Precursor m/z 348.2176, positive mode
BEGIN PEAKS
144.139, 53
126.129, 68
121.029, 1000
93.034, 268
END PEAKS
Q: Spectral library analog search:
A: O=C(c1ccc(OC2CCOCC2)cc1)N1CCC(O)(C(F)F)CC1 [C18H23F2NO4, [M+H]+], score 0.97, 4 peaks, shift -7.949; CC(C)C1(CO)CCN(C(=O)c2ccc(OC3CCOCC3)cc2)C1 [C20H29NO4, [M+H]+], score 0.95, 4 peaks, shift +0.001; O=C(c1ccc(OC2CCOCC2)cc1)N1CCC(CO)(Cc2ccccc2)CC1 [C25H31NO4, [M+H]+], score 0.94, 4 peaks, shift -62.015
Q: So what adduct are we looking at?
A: [M+H]+
Q: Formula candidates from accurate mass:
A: C20H29NO4 (+1.9 ppm), C10H27F2N7O4 (+3.1 ppm), C17H33NO4S (-7.8 ppm), C15H27F2N5O2 (-8.5 ppm), C16H25N7O2 (+9.6 ppm); 22 CHNOPSFCl formulas within 10 ppm
Q: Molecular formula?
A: C20H29NO4
Q: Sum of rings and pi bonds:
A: 7
Q: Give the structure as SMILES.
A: CCCC1(CO)CCN(C(=O)c2ccc(OC3CCOCC3)cc2)C1
Q: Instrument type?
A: Bruker timsTOF Pro 2
Q: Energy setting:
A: 60 eV
Q: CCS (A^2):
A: 194.6
